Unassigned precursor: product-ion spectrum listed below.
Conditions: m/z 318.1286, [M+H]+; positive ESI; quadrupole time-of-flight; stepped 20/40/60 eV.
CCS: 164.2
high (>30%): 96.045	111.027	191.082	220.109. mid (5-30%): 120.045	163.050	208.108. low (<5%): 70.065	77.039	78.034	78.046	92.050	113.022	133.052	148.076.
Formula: C16H19N3O2S
Smiles: O(c1cccnc1)C1CCN(C(=O)NCc2ccc(C)s2)C1
